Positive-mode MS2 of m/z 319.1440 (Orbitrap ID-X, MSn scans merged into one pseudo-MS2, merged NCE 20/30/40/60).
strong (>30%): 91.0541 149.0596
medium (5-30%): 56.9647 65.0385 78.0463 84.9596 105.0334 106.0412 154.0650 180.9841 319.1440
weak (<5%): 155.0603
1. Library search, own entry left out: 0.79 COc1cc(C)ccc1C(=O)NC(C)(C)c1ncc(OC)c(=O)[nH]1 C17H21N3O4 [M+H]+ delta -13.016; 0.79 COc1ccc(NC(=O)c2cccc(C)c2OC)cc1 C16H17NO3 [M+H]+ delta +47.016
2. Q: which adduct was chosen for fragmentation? [M+H]+
3. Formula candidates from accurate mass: C20H18N2O2 (-0.3 ppm), C13H23F4O2P (-1.4 ppm), C11H24ClFN2O5 (+3.0 ppm), C14H24Cl2N4 (-3.4 ppm), C9H21ClF2N6O2 (-4.8 ppm); 22 CHNOPSFCl formulas within 5 ppm
4. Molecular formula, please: C20H18N2O2
5. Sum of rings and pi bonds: 13
6. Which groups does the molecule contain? amide; methoxy; benzene ring
7. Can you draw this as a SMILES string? COc1cc(C)ccc1C(=O)NN=Cc1cccc2ccccc12
